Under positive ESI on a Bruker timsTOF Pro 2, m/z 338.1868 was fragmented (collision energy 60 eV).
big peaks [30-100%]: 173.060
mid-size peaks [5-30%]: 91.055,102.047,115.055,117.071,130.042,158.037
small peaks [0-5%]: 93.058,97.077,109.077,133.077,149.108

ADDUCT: [M+H]+
NEUTRAL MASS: 337.1790
PRECURSOR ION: C20H24N3O2+
FRAGMENTS: 173.060 C11H9O2+; 130.042 C7H4N3+; 117.071 C9H9+; 115.055 C9H7+; 91.055 C7H7+
DIAGNOSTIC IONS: 91.055 = benzyl/tropylium
FORMULA: C20H23N3O2
RDBE: 11
SMILES: CCc1ccc2occ(C(=O)N3CCCC3c3cn(C)nc3C)c2c1
